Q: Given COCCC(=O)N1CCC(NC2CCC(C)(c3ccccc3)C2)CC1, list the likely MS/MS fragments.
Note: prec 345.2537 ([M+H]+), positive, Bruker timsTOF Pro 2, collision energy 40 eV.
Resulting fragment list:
strong (>30%): 91.055 [C7H7+] 84.082 [C5H10N+]
medium (5-30%): 187.145 [C9H19N2O2+] 170.118 [C9H16NO2+] 159.118 [C12H15+] 155.119 [C8H15N2O+] 138.092 [C8H12NO+] 117.070 [C9H9+] 105.070 [C8H9+] 81.071 [C6H9+]
weak (<5%): 345.255 [C21H33N2O2+] 313.228 [C20H29N2O+] 228.176 [C16H22N+] 110.061 [C6H8NO+] 101.108 [C5H13N2+] 79.055 [C6H7+]
CCS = 184.6
